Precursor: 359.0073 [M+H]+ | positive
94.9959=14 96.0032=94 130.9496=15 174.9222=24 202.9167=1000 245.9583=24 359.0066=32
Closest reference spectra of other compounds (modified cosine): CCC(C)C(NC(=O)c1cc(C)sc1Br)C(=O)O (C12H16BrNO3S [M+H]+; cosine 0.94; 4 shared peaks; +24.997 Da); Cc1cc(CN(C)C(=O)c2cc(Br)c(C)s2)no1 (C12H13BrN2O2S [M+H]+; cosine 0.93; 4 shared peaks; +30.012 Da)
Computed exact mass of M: 357.9987
What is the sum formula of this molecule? C13H15BrN2O3S
Major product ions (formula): 202.9167 C6H4BrOS+, 96.0032 C5H4S+
What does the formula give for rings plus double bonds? 7
Top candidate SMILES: Cc1csc(C(=O)NC2CC(=O)N(C(C)C)C2=O)c1Br
What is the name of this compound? 3-bromo-N-[2,5-dioxo-1-(propan-2-yl)pyrrolidin-3-yl]-4-methylthiophene-2-carboxamide
Instrument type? Bruker timsTOF Pro 2
Which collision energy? stepped 20/40/60 eV
CCS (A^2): 170.0
